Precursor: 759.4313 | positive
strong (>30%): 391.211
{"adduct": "[2M+Na]+", "formula": "C21H28N4O2", "instrument": "Bruker timsTOF Pro 2", "collision_energy": "40 eV", "ccs": "261.5"}
